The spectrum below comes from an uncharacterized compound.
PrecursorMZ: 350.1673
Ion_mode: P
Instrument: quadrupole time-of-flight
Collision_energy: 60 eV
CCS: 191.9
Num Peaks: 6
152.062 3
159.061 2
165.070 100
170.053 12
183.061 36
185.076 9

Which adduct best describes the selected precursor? [M+H]+
Candidate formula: C21H20FN3O
Structure, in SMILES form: O=C(NC(c1ccccc1)c1ccc(F)cc1)C1CCCc2[nH]cnc21
